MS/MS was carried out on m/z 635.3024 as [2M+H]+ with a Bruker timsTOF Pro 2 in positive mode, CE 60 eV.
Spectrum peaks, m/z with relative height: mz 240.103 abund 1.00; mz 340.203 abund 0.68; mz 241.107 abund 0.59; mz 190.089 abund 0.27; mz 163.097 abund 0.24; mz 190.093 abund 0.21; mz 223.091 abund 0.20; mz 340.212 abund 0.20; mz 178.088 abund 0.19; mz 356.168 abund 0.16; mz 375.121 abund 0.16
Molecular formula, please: C15H19N5O3
Looking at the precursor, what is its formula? C30H39N10O6+
Moieties: amide; aniline nitrogen; benzene ring; morpholine
Q: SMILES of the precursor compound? CN(Cc1n[nH]c(=O)[nH]1)C(=O)c1ccc(N2CCOCC2)cc1
